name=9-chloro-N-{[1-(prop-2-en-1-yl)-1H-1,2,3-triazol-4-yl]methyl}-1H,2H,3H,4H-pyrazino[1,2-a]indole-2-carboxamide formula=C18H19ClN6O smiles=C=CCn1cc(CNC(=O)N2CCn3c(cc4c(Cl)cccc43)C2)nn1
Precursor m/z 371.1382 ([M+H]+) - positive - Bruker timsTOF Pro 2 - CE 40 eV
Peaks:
67.0549 6
78.0345 4
93.0576 11
94.0657 11
122.0714 8 C6H8N3+
143.0751 7 C10H9N+
154.0655 4 C11H8N+
155.0737 18 C11H9N+
164.0270 32 C9H7ClN+
165.0775 27 C7H9N4O+
169.0776 5
170.0836 5 C11H10N2+
178.0421 27 C10H9ClN+
190.0424 100 C11H9ClN+
197.0715 9 C12H9N2O+
198.0794 73
205.0534 15 C11H10ClN2+
207.0692 54 C11H12ClN2+
218.0255 7
233.0484 98 C12H10ClN2O+
CCS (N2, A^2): 185.7
